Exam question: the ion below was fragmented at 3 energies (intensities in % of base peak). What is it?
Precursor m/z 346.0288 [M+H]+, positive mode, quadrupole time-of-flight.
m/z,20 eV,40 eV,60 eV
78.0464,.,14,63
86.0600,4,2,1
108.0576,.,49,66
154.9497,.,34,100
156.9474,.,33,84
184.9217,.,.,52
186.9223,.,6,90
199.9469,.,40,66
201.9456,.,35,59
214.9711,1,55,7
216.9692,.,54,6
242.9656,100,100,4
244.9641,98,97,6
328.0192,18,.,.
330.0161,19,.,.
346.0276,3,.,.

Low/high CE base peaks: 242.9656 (C9H8BrO3+) / 154.9497 (C6H4Br+).
Composition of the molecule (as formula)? C13H16BrNO5. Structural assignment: COc1cc(C(=O)NCC(C)C(=O)O)cc(OC)c1Br.
